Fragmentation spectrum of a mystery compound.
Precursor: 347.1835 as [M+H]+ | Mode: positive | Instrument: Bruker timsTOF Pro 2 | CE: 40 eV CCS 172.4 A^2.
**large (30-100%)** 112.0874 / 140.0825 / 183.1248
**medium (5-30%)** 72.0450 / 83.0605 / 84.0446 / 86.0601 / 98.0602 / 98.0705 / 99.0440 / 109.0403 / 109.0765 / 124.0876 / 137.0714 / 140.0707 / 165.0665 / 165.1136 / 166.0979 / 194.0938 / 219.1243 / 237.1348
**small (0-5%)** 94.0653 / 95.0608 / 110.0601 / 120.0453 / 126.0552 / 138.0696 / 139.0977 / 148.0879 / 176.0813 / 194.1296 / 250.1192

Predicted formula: C16H22N6O3. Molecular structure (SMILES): CCc1n[nH]c(C2CN(C(=O)CCc3nc(C4CC4)no3)CCO2)n1.
